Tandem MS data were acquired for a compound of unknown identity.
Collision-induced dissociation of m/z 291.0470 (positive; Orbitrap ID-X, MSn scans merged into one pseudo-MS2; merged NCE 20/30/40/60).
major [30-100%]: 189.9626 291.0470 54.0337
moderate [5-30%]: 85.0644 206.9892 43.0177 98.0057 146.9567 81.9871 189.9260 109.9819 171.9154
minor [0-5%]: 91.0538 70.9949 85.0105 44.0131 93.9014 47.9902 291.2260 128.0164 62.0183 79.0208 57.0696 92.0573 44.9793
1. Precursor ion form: [M+H]+
2. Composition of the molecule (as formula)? C10H14N2O4S2
3. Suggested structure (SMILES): CC1(NC(=O)c2csc(S(N)(=O)=O)c2)CCOC1
